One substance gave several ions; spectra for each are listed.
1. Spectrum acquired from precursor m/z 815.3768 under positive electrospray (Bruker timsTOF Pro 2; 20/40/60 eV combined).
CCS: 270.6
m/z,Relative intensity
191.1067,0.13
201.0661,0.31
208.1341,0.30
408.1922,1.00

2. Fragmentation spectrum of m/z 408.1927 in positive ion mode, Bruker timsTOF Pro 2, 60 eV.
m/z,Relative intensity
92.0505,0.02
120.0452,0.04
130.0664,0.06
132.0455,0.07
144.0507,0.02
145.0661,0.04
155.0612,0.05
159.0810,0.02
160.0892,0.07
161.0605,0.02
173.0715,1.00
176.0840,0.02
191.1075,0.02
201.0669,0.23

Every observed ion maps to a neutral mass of 407.1848 from 815.3768 as [2M+H]+; 407.1854 from 408.1927 as [M+H]+.
1. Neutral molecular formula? C23H25N3O4
2. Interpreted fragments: from the [2M+H]+ precursor, 408.1922 C23H26N3O4+, 208.1341 C12H18NO2+, 201.0661 C11H9N2O2+, 191.1067 C12H15O2+
3. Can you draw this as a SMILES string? COc1ccc(C2CCCN2C(=O)CCc2nc(=O)c3ccccc3[nH]2)cc1OC
